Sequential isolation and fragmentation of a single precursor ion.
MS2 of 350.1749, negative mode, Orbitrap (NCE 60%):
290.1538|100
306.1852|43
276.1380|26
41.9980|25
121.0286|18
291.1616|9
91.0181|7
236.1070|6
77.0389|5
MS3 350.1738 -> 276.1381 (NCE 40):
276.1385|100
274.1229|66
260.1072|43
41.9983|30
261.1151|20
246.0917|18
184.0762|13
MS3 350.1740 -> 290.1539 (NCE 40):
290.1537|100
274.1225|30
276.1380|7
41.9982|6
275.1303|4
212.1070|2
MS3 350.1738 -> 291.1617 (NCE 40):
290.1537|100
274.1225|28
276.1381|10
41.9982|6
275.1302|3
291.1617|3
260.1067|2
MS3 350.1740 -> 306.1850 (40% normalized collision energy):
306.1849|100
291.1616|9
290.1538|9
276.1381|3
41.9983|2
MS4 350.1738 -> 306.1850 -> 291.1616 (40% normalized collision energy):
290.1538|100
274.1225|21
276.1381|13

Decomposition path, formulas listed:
C22H24NO3- -(C3H6O2)-> C19H18NO-
C22H24NO3- -(C2H4O2)-> C20H20NO-
C22H24NO3- -(C2H3O2)-> C20H21NO-
C22H24NO3- -(CO2)-> C21H24NO- -(CH3)-> C20H21NO-
1. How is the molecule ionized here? [M-H]-
2. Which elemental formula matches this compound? C22H25NO3
3. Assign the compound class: Tetralins
4. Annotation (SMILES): CC1(C)CCC(C)(C)c2cc(NC(=O)c3ccc(C(=O)O)cc3)ccc21
5. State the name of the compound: Tamibarotene
